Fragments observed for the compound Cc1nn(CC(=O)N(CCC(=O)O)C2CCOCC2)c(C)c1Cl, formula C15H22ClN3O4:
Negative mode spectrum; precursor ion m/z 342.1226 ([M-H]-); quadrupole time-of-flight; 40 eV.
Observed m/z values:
  '100.0765': 8
  '102.0109': 3
  '129.0232': 4
  '143.0384': 51
  '172.0979': 100
  '270.1013': 21
Collision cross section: 194.3
